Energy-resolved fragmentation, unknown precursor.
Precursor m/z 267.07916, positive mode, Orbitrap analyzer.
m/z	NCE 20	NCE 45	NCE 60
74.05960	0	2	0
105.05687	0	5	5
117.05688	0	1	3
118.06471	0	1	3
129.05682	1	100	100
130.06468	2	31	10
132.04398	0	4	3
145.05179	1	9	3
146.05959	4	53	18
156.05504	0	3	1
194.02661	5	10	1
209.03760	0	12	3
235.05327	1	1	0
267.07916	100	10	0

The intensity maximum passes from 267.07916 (C12H15N2O3S+) at low energy to 129.05682 (C9H7N+) at high energy.
ADDUCT: [M+H]+
FRAGMENTS: 209.03760 C9H9N2O2S+, 194.02661 C9H8NO2S+, 130.06468 C9H8N+, 129.05682 C9H7N+
FORMULA: C12H14N2O3S
SMILES: c1(S(=O)(=O)NCCOC)cccc2cnccc12
